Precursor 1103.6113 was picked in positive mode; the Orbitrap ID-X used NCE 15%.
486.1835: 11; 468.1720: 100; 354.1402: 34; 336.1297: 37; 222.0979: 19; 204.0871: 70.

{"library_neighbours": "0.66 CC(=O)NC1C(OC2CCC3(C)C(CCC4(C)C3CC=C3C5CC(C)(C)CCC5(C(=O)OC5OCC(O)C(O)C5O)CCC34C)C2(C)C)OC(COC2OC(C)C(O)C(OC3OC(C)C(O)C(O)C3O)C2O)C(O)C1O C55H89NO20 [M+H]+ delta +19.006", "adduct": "[M+NH4]+", "neutral_mass": "1085.5771", "formula": "C54H87NO21", "diagnostic_ions": "204.0871 = HexNAc oxonium", "rdbe": "12", "class": "Lipids and lipid-like molecules > Prenol lipids > Terpene glycosides", "smiles": "C1(OCC2OC(OC3CCC4(C)C(CCC5(C)C4CC=C4C6CC(C)(C)CCC6(C(=O)OC6OC(CO)C(O)C(O)C6O)CCC45C)C3(C)C)C(NC(C)=O)C(O)C2O)OCC(O)C(O)C1OC1OCC(O)C(O)C1O"}
